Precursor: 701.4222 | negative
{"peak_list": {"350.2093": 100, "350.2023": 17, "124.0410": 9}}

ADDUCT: [2M-H]-
FORMULA: C18H29N3O4
FRAGMENTS: 350.2093 C18H28N3O4-; 124.0410 C6H6NO2-
SMILES: N1(C(CNC(=O)CCn2c(C)cc(O)cc2=O)C(C)C)CCOCC1
NAME: 3-(4-hydroxy-6-methyl-2-oxo-1,2-dihydropyridin-1-yl)-N-[3-methyl-2-(morpholin-4-yl)butyl]propanamide
INSTRUMENT: Bruker timsTOF Pro 2
COLLISION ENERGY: 20 eV
CCS: 262.9
